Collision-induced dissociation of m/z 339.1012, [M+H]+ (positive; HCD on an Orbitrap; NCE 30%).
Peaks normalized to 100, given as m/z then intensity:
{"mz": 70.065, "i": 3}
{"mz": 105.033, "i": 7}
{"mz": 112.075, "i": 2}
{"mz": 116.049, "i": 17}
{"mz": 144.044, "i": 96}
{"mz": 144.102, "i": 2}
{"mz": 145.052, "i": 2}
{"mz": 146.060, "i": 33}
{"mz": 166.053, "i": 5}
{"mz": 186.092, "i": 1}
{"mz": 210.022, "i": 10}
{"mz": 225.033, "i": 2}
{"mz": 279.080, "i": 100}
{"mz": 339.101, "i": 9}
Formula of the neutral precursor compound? C15H18N2O5S. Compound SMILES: COC(=O)C(NS(=O)(=O)c1cnc(-c2ccccc2)o1)C(C)C.
